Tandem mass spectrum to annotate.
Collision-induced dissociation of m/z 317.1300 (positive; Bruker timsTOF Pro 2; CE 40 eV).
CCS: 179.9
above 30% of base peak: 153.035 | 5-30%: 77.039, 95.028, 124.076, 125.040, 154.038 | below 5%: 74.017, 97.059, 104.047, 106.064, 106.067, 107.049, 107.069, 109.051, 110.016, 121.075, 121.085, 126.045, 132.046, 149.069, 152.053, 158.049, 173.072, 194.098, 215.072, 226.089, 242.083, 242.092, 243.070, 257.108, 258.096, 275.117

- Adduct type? [M+H]+
- State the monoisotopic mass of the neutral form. 316.1223
- Which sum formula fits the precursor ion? C17H18FN2O3+
- Can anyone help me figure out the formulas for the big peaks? 153.035 C8H6FO2+; 125.040 C7H6FO+; 124.076 C7H10NO+; 95.028 C6H4F+; 77.039 C6H5+
- formula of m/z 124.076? C7H10NO+
- The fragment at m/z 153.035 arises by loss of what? C9H12N2O
- Which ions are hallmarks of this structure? 77.039 = phenyl
- Formula: C17H17FN2O3
- Determine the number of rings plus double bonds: 10
- What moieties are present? amide, methoxy, benzene ring, aryl fluoride
- What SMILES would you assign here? COc1cccc(C(=O)Nc2cccc(NC(C)=O)c2C)c1F
